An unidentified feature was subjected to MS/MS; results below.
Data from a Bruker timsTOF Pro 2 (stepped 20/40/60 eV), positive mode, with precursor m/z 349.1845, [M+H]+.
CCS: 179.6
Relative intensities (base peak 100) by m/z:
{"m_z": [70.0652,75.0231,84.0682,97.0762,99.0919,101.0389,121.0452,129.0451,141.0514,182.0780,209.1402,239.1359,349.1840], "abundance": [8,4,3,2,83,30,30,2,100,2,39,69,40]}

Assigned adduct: [M+H]+. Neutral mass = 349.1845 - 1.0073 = 348.1772 Da.
42 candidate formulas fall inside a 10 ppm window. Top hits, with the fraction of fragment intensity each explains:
C15H23F3N4O2 -0.3 ppm, 91%
C18H22F2N4O +3.0 ppm, 100%
C15H26F2N4OS -6.6 ppm, 91%
C11H19F3N10 +7.5 ppm, 89%
Highest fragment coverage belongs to C18H22F2N4O, which deviates by +3.0 ppm and has RDBE 9.
Candidate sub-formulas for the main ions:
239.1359 C13H17F2N2+, loss of C5H6N2O
209.1402 C10H17N4O+, loss of C8H6F2
141.0514 C8H7F2+, loss of C10H16N4O
121.0452 C8H6F+, loss of C10H17FN4O
101.0389 C8H5+, loss of C10H18F2N4O
99.0919 C5H11N2+, loss of C13H12F2N2O
70.0652 C4H8N+, loss of C14H15F2N3O
Fragment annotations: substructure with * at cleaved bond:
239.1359 *CN1CCN(C(C)c2ccc(F)cc2F)CC1
209.1402 *N1CCN(Cc2nnc(C3CC3)o2)CC1
141.0514 *C(C)c1ccc(F)cc1F
99.0919 *CN1CCN(*)CC1
Note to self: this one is CC(c1ccc(F)cc1F)N1CCN(Cc2nnc(C3CC3)o2)CC1, C18H22F2N4O.
